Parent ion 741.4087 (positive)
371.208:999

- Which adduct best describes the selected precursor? [2M+H]+
- Neutral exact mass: 370.2005
- What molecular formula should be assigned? C20H26N4O3
- Major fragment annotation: 371.208 C20H27N4O3+
- MS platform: Bruker timsTOF Pro 2
- Which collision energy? 20 eV
- CCS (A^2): 268.2
